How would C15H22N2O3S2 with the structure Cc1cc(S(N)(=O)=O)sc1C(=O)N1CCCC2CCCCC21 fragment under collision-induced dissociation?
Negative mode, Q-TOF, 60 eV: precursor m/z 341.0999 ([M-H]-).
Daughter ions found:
"m/z","relative abundance (%)","Annotation"
"122.992","8","C6H3OS-"
"112.023","10","C5H6NS-"
"111.015","7","C5H5NS-"
"110.006","2","C5H4NS-"
"94.996","16","C5H3S-"
"93.988","5","C5H2S-"
"82.996","4",""
"79.981","13","H2NO2S-"
"78.974","6","HNO2S-"
"77.965","100","NO2S-"
